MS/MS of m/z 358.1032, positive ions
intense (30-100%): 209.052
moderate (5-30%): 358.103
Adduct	[M+H]+
Neutral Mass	357.0959
Candidate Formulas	C15H17F2N3O3S (+0.2 ppm), C10H20F4NO6P (-1.4 ppm), C18H19N3OS2 (-2.9 ppm), C18H11N7O2 (-4.2 ppm); 51 CHNOPSFCl formulas within 5 ppm
Formula	C15H17F2N3O3S
Fragments	209.052 C10H7F2N2O+
Groups	amide; sulfone; benzene ring; imidazole
Smiles	Cn1c(C(F)F)nc2cc(C(=O)N3CCCS(=O)(=O)CC3)ccc21
Instrument	Orbitrap ID-X
Collision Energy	NCE 30%
